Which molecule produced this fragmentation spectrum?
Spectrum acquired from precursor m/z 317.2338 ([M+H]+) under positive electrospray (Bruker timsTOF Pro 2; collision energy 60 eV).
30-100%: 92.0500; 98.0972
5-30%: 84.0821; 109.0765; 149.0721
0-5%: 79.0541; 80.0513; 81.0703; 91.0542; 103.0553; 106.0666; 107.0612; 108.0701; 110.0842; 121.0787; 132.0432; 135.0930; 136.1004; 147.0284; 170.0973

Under [M+H]+, neutral M equals 317.2338 - 1.0073 = 316.2265 Da.
Formula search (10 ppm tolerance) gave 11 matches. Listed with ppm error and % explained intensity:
C18H28N4O +0.7 ppm, 96%
C15H29FN4O2 -2.9 ppm, 71%
C16H33N2O2P -4.6 ppm, 69%
C11H25FN10 +5.5 ppm, 95%
Note: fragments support C18H28N4O best. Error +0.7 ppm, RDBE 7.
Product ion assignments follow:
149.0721 C8H9N2O+, loss of C10H20N2
136.1004 C8H12N2+, loss of C10H17N2O
135.0930 C8H11N2+, loss of C10H18N2O
121.0787 C7H9N2+, loss of C11H20N2O
110.0842 C6H10N2+, loss of C12H19N2O
109.0765 C6H9N2+, loss of C12H20N2O
98.0972 C6H12N+, loss of C12H17N3O
92.0500 C6H6N+, loss of C12H23N3O
84.0821 C5H10N+, loss of C13H19N3O
Fragment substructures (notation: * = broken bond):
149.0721 *CC(=O)N(*)Cc1ccccn1
110.0842 *N(*)C1CCCNCC1
98.0972 *C1CCCNCC1
92.0500 *Cc1ccccn1
Result: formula C18H28N4O, SMILES O=C(CNCC1CC1)N(Cc1ccccn1)C1CCCNCC1
